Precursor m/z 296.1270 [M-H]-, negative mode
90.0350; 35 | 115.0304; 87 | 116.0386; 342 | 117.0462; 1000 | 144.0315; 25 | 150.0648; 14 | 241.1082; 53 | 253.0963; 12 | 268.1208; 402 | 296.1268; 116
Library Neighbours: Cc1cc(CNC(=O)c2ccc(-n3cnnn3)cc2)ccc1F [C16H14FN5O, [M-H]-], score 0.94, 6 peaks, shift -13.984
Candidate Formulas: C14H15N7O (+1.6 ppm), C14H23N3S2 (+3.2 ppm), C8H17F2N7O3 (-6.1 ppm), C10H21ClFN5O2 (-8.4 ppm); 27 CHNOPSFCl formulas within 10 ppm
Formula: C14H15N7O
Fragments: 90.0350 C6H4N-
Smiles: Cc1nn(C)c(C)c1NC(=O)c1ccc(-n2cnnn2)cc1
Instrument: Bruker timsTOF Pro 2
Collision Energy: 20/40/60 eV combined
Ccs: 176.7
